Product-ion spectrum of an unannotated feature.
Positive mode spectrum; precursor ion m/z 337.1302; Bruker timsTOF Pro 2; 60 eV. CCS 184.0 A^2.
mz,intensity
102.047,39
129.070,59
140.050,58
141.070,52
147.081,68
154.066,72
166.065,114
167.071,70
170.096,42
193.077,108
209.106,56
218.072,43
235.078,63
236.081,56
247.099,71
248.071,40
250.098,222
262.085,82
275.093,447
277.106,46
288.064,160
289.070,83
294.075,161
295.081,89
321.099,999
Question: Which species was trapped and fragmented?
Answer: [M+H]+
Question: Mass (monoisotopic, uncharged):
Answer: 336.1222
Question: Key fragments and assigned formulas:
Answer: 321.099 C17H13N4O3+, 295.081 C15H11N4O3+, 294.075 C15H10N4O3+, 289.070 C16H9N4O2+, 277.106 C16H13N4O+, 275.093 C16H11N4O+, 102.047 C8H6+
Question: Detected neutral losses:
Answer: C3H6 (propene) to 295.081
Question: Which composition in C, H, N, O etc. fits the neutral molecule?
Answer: C18H16N4O3
Question: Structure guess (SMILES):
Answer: CC(C)c1ccc(-c2cc3nc4c(=O)[nH]c(=O)n(C)c4nc3o2)cc1
Question: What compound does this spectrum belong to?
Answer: 1-methyl-7-[4-(propan-2-yl)phenyl]-1H,2H,3H,4H-furo[3,2-g]pteridine-2,4-dione
